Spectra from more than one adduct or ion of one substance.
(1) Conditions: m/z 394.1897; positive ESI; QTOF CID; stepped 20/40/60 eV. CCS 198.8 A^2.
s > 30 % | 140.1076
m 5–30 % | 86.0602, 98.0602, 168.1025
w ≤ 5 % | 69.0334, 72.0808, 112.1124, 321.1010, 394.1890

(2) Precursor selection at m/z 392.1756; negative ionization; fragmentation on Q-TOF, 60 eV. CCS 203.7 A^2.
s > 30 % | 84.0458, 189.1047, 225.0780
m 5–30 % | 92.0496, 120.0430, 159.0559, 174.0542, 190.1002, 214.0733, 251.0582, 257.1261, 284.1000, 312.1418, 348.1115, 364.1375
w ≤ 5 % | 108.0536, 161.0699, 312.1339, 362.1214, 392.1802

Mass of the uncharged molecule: 393.1824 from 394.1897 as [M+H]+, 393.1829 from 392.1756 as [M-H]-.
- Which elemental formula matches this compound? C20H28ClN3O3
- MS2 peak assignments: from the [M+H]+ precursor, 168.1025 C9H14NO2+, 140.1076 C8H14NO+, 98.0602 C5H8NO+, 86.0602 C4H8NO+
- SMILES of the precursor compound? CCN(CC)C(=O)c1ccc(NC(=O)C(C(C)C)N2CCCC2=O)cc1Cl
